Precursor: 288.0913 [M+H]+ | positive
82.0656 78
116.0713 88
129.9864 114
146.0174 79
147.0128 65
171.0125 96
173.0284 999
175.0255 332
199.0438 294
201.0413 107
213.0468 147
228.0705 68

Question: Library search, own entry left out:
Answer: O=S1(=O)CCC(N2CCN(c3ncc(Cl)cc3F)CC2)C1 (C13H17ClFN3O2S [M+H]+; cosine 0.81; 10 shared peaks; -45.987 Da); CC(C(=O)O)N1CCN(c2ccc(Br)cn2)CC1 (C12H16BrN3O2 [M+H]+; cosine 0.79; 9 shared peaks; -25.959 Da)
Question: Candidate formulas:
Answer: C12H15ClFN3O2 (+1.2 ppm), C14H19Cl2NO (-1.2 ppm), C11H20Cl2FNO2 (-5.2 ppm); 34 CHNOPSFCl formulas within 10 ppm
Question: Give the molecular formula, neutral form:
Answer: C12H15ClFN3O2
Question: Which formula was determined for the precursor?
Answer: C12H16ClFN3O2+
Question: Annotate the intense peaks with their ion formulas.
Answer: 199.0438 C9H9ClFN2+; 173.0284 C7H7ClFN2+; 171.0125 C7H5ClFN2+; 129.9864 C5H2ClFN+; 116.0713 C5H10NO2+
Question: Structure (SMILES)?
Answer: COC(=O)CN1CCN(c2ncc(Cl)cc2F)CC1
Question: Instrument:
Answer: Bruker timsTOF Pro 2
Question: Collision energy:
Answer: 40 eV
Question: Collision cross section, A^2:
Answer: 163.2
